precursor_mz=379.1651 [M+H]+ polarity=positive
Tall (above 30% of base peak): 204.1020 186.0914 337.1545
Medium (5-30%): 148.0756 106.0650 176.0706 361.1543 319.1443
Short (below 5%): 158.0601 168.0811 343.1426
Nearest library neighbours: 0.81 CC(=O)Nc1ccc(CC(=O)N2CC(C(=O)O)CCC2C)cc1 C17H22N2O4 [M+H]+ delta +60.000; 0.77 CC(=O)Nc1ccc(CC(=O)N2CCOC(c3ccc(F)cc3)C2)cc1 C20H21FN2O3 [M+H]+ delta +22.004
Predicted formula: C22H22N2O4
Precursor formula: C22H23N2O4+
Assign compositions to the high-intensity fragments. 361.1543 C22H21N2O3+, 337.1545 C20H21N2O3+, 319.1443 C20H19N2O2+, 204.1020 C12H14NO2+, 186.0914 C12H12NO+, 176.0706 C10H10NO2+, 148.0756 C9H10NO+, 106.0650 C7H8N+
Which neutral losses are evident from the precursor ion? H2O (water) to 361.1543, C2H2O (ketene) to 337.1545
Propose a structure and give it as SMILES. CC(=O)Nc1ccc(CC(=O)N2CCCC3(C2)OC(=O)c2ccccc23)cc1
Instrument: Orbitrap ID-X
Energy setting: 30% (normalized)
